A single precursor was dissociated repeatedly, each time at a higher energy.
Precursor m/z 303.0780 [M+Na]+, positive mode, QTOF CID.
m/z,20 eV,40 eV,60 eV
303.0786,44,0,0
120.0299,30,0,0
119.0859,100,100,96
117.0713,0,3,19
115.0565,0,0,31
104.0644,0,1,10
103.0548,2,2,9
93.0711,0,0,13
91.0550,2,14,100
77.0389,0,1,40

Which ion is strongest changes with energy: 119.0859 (C9H11+) at the low end, 91.0550 (C7H7+) at the high end.
Q: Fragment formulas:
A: 120.0299 C4H5N2NaO+, 119.0859 C9H11+, 117.0713 C9H9+, 93.0711 C7H9+, 91.0550 C7H7+, 77.0389 C6H5+
Q: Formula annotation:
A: C13H16N2O3S
Q: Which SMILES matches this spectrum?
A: Cc1ccc(C)c(CS(=O)(=O)Cc2nnc(C)o2)c1
Q: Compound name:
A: 2-{[(2,5-dimethylphenyl)methanesulfonyl]methyl}-5-methyl-1,3,4-oxadiazole
